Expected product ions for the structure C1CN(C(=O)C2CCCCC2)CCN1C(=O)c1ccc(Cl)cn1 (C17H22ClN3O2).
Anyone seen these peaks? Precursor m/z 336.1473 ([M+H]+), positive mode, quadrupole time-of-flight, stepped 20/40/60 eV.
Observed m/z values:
83.0866	11	C6H11+
111.9953	19	C5H3ClN+
139.0062	6	C6H4ClN2+
139.9906	15	C6H3ClNO+
145.1039	2
165.0368	3
183.0319	35	C8H8ClN2O+
208.0634	4	C10H11ClN3+
226.0744	100	C10H13ClN3O+
336.1479	6	C17H23ClN3O2+
CCS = 178.3
